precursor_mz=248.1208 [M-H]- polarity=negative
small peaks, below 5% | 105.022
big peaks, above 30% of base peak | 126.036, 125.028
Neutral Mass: 249.1277
Candidate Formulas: C13H16FN3O (+1.3 ppm), C12H21ClFNO (-6.0 ppm), C8H16F5N3 (+6.6 ppm); 10 CHNOPSFCl formulas within 10 ppm
Formula: C13H16FN3O
Fragments: 126.036 C6H5FNO-, 125.028 C6H4FNO-
Smiles: CCCOc1cc(F)ccc1NCc1ncc[nH]1
Instrument: Bruker timsTOF Pro 2
Collision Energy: 40 eV
Ccs: 157.3
